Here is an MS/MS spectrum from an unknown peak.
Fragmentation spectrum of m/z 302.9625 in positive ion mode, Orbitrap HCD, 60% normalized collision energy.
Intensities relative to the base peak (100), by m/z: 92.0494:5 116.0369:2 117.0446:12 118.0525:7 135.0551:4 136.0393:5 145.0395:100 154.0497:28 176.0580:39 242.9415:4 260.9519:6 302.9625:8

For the [M+H]+ case the neutral comes to 302.9625 - 1.0073 = 301.9552 Da.
The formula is C9H7IN2O2 (0.0 ppm, RDBE 7).
Which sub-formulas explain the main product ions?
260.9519 C7H6IN2O+, loss of C2H2O
242.9415 C7H4IN2+, loss of C2H4O2
176.0580 C9H8N2O2+, loss of an iodine radical (I)
145.0395 C8H5N2O+, loss of CH3IO
135.0551 C7H7N2O+, loss of C2HIO
118.0525 C7H6N2+, loss of C2H2IO2
117.0446 C7H5N2+, loss of C2H3IO2
The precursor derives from Methyl 3-iodoimidazo[1,2-a]pyridine-6-carboxylate (C9H7IN2O2), SMILES COC(=O)c1ccc2ncc(I)n2c1.
